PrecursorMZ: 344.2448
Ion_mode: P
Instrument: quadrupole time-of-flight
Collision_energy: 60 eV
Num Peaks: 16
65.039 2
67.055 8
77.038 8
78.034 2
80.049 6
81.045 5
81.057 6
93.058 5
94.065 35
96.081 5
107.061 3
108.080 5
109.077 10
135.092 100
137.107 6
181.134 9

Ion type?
[M+H]+
neutral_monoisotopic_mass:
343.2372
Parent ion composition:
C19H30N5O+
Top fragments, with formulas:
181.134 C10H17N2O+, 135.092 C8H11N2+, 109.077 C6H9N2+, 94.065 C6H8N+, 77.038 C6H5+
Annotation, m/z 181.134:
C10H17N2O+
Mass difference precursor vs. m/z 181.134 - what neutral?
C9H13N3
Best-fit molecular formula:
C19H29N5O
RDBE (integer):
8
Which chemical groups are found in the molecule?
secondary amine; pyrazole; pyrimidine
Structure, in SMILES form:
CCn1cc(C2OCCCC2CNC(C)c2cnc(C)nc2C)cn1
Compound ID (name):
[1-(2,4-dimethylpyrimidin-5-yl)ethyl]({[(2R,3S)-2-(1-ethyl-1H-pyrazol-4-yl)oxan-3-yl]methyl})amine
